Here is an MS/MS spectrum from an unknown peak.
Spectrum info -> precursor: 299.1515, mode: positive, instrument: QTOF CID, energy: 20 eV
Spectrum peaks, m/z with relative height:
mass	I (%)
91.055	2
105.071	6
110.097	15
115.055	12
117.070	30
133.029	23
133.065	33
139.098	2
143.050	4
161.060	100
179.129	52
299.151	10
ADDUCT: [M+H]+
FORMULA: C16H18N4O2
SMILES: O=C(c1ccccc1OC1CC1)N1CCC(n2cncn2)C1
